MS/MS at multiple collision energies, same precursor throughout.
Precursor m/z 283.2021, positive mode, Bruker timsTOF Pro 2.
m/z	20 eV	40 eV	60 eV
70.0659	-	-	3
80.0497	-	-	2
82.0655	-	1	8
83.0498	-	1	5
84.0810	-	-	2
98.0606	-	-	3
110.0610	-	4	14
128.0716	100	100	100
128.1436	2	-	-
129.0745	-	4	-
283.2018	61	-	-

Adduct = [M+H]+
Fragments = 128.0716 C6H10NO2+; 110.0610 C6H8NO+
Formula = C15H26N2O3
Smiles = CCN(C(=O)CN1CCC(C(=O)O)C1)C1CCCCC1
